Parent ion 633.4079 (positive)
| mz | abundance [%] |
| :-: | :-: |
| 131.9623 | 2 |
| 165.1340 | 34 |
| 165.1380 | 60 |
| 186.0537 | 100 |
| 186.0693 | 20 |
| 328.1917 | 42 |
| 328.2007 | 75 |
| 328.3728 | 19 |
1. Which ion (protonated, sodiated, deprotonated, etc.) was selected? [2M+Na]+
2. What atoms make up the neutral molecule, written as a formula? C17H27N3O2
3. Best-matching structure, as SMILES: CCOc1cccc(CC(=O)NCCN2CCCC2(C)C)n1
4. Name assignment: N-[2-(2,2-dimethylpyrrolidin-1-yl)ethyl]-2-(6-ethoxypyridin-2-yl)acetamide
5. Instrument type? Bruker timsTOF Pro 2
6. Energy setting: 60 eV
7. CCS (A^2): 262.0
